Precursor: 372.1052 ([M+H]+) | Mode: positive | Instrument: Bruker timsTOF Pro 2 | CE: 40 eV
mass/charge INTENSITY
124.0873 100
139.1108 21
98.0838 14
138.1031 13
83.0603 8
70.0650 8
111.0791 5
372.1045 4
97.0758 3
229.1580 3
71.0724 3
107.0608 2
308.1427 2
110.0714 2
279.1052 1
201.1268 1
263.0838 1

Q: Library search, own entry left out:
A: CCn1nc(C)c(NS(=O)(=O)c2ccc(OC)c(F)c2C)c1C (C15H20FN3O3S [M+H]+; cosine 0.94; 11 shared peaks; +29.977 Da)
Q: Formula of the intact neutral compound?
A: C15H21N3O4S2
Q: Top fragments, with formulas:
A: 138.1031 C7H12N3+; 124.0873 C6H10N3+; 97.0758 C5H9N2+
Q: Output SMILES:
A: CCn1nc(C)c(NS(=O)(=O)c2cc(S(C)(=O)=O)ccc2C)c1C
